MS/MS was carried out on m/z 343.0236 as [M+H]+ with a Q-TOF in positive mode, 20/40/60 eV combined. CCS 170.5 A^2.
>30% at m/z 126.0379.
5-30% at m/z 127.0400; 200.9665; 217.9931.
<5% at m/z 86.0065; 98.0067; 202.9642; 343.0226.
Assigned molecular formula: C12H15BrN4OS. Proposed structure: c1(CC)n[nH]c(C(=O)NC(C)(C)c2nccs2)c1Br.
